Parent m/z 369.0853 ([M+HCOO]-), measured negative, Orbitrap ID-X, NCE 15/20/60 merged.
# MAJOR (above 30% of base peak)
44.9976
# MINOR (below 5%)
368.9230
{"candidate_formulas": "C11H15F3N4O2S (+1.0 ppm), C15H17ClN2O4 (-1.8 ppm), C14H17FN4S2 (-2.4 ppm), C9H17F4N2O4P (+2.7 ppm), C10H14F2N4O6 (-3.2 ppm); 38 CHNOPSFCl formulas within 5 ppm", "formula": "C11H15F3N4O2S", "smiles": "CN(C1CCN(c2cc(C(F)(F)F)ncn2)C1)S(C)(=O)=O"}
